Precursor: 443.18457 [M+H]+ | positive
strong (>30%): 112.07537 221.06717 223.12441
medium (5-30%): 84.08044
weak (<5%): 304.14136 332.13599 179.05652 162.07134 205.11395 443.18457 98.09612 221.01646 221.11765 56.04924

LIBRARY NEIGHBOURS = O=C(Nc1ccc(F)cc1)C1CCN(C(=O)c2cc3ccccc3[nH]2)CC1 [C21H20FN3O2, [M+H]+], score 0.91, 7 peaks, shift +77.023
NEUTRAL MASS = 442.1765
CANDIDATE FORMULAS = C16H26F4N6O2S (-0.3 ppm), C12H25F2N10O4P (+1.6 ppm), C21H23FN6O4 (+1.8 ppm); 102 CHNOPSFCl formulas within 5 ppm
FORMULA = C21H23FN6O4
PRECURSOR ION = C21H24FN6O4+
FRAGMENTS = 223.12441 C12H16FN2O+, 221.06717 C9H9N4O3+, 112.07537 C6H10NO+, 84.08044 C5H10N+
SMILES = Cn1c(=O)[nH]c(=O)c2[nH]c(CCC(=O)N3CCC(C(=O)Nc4cccc(F)c4)CC3)nc21
INSTRUMENT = Orbitrap ID-X
COLLISION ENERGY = NCE 30%
